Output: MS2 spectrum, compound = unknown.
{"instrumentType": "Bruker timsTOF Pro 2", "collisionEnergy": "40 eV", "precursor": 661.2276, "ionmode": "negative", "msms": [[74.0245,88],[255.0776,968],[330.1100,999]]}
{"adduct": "[2M-H]-", "formula": "C16H17N3O5", "groups": "carboxylic acid, amide, benzene ring", "smiles": "Cc1nc(C)c(C(=O)Nc2ccc(CC(=O)NCC(=O)O)cc2)o1"}
